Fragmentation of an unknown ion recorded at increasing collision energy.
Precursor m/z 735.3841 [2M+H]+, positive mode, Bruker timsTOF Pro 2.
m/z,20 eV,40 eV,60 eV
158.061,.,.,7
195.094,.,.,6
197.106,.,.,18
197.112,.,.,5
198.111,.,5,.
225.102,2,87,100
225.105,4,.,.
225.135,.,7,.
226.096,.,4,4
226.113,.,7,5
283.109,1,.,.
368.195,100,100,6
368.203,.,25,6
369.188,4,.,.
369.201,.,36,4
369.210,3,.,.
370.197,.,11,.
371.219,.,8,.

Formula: C21H25N3O3
Smiles: Cc1ccccc1-n1ncc(C(=O)OCC(=O)N2CCCCC2)c1C1CC1
Name: 2-oxo-2-(piperidin-1-yl)ethyl 5-cyclopropyl-1-(2-methylphenyl)-1H-pyrazole-4-carboxylate
